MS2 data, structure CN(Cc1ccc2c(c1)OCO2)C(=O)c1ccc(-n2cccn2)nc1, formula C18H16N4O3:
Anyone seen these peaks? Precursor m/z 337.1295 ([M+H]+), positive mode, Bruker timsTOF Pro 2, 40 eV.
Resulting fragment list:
77.0389 (5.3)
78.0343 (5.2)
106.0293 (10.2)
121.0400 (11.3)
130.0663 (3.9)
133.0405 (4.0)
135.0445 (100.0)
144.0572 (4.3)
145.0640 (40.8)
164.0711 (16.1)
172.0509 (11.8)
174.0670 (39.4)
201.0777 (46.3)
203.0928 (8.2)
248.0819 (3.3)
337.1313 (8.0)
CCS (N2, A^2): 179.1
